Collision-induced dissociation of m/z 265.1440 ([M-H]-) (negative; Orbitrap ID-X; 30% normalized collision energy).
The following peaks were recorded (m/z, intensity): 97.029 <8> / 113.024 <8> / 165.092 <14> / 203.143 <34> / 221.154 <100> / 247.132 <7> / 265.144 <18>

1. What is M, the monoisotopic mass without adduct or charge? 266.1518
2. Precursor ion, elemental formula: C15H21O4-
3. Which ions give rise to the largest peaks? 221.154 C14H21O2-; 203.143 C14H19O-; 165.092 C10H13O2-
4. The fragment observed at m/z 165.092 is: C10H13O2-
5. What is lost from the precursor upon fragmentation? CO2 (carbon dioxide) to 221.154
6. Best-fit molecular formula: C15H22O4
7. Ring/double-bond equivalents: 5
8. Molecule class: Lipids and lipid-like molecules > Prenol lipids > Terpene lactones
9. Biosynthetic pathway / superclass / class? Terpenoids / Sesquiterpenoids
10. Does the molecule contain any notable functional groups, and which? lactone, alcohol
11. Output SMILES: CC1(C)CC2C(O)C3=C(CC(C)(O)C2C1)C(=O)OC3
12. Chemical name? 5,9-dihydroxy-5,7,7-trimethyl-4,5a,6,8,8a,9-hexahydro-1H-azuleno[5,6-c]furan-3-one
13. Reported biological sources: Lactarius vellereus, Lactarius piperatus, Russula sardonia and others
